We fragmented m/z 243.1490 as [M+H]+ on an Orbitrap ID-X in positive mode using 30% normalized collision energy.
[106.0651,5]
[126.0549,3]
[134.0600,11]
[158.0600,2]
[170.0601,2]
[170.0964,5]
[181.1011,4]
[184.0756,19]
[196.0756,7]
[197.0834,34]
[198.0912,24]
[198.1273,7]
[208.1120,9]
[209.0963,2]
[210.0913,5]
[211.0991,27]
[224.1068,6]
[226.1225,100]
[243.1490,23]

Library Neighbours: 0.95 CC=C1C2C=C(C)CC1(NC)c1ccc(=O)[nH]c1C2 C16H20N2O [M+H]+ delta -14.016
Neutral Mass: 242.1419
Candidate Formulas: C15H18N2O (-0.8 ppm), C7H20ClFN6 (-2.0 ppm), C10H18F4N2 (+4.6 ppm)
Formula: C15H18N2O
Precursor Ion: C15H19N2O+
Fragments: 226.1225 C15H16NO+; 211.0991 C14H13NO+; 208.1120 C15H14N+; 198.1273 C14H16N+; 198.0912 C13H12NO+; 197.0834 C13H11NO+; 184.0756 C12H10NO+; 134.0600 C8H8NO+
Neutral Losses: H3N (ammonia) to 226.1225
Class: Quinolines and derivatives / Quinolones and derivatives
Np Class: Alkaloids; Pseudoalkaloids
Smiles: C1(C)=CC2Cc3[nH]c(=O)ccc3C(N)(C1)C2=CC
Name: Huperzine A
Reported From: Huperzia serrata, Phlegmariurus varius, Huperzia selago, Phlegmariurus yunnanensis and others
